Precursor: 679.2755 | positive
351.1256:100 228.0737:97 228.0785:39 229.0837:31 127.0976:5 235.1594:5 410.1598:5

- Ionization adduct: [2M+Na]+
- Which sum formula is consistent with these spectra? C18H20N2O4
- Main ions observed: 228.0785 C15H11NNa+
- Calculate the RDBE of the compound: 10
- Molecular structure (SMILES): NC(=O)C12CCOCC1CN(C(=O)Cc1cc3ccccc3o1)C2
- Instrument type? Bruker timsTOF Pro 2
- Energy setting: 60 eV
- CCS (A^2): 243.1
